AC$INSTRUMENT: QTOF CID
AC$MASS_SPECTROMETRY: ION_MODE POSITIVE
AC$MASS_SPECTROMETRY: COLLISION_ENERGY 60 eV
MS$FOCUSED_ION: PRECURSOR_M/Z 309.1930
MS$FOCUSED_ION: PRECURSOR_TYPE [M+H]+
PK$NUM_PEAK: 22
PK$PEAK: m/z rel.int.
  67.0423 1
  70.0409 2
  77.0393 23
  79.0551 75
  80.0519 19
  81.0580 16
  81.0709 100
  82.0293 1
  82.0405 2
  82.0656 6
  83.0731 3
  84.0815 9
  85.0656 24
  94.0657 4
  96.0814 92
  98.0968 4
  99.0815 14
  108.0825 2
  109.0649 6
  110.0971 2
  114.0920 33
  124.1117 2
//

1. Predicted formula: C15H24N4O3
2. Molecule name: 1-(1-hydroxycyclohexanecarbonyl)-3-[(1H-1,2,3-triazol-1-yl)methyl]piperidin-3-ol
3. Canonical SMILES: O=C(N1CCCC(O)(Cn2ccnn2)C1)C1(O)CCCCC1
